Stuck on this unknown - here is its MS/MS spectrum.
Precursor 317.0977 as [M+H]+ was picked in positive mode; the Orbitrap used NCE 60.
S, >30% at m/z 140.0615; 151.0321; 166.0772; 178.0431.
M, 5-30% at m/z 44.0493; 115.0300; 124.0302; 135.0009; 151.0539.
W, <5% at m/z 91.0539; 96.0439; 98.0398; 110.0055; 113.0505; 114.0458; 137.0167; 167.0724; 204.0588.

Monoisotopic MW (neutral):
316.0906
Can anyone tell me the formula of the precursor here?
C14H14FN6S+
Going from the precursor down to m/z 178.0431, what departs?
C6H6FN3
Which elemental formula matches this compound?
C14H13FN6S
Give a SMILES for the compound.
Fc1cnc(N2CCN(c3ncnc4sccc34)CC2)nc1
